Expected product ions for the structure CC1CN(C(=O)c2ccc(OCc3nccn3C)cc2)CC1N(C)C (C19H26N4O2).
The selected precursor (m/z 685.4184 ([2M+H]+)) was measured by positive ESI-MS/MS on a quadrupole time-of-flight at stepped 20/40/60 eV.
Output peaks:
**above 30% of base peak** 343.2131 [C19H27N4O2+]
**5-30%** 95.0601 [C5H7N2+] 215.0824 [C12H11N2O2+]
CCS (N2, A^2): 272.7
